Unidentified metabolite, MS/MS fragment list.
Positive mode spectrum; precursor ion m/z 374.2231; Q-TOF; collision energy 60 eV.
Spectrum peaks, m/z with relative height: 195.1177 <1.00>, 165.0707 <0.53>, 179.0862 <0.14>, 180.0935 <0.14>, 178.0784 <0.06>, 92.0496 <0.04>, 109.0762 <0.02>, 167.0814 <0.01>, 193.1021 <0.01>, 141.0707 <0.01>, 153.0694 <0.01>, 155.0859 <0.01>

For [M+H]+ the neutral molecule weighs 374.2231 - 1.0073 = 373.2158.
Mass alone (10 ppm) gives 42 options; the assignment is C24H27N3O, error +1.1 ppm, RDBE 13.
Fragment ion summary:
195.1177 C15H15+, loss of C9H13N3O
180.0935 C14H12+, loss of C10H16N3O
179.0862 C14H11+, loss of C10H17N3O
178.0784 C14H10+, loss of C10H18N3O
165.0707 C13H9+, loss of C11H19N3O
Rough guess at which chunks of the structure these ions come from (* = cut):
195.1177 *Cc1ccc(-c2cc(C)cc(C)c2)cc1
180.0935 *c1ccc(-c2cc(C)cc(C)c2)cc1
179.0862 *c1ccc(-c2cc(C)cc(C)c2)cc1
All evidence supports C24H27N3O with the connectivity Cc1cc(C)cc(-c2ccc(CNCCC(=O)NCc3ccccn3)cc2)c1.
